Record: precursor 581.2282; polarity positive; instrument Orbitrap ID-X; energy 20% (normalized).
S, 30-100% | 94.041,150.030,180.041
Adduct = [M+Na]+
Neutral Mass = 558.2391
Formula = C30H31FN6O4
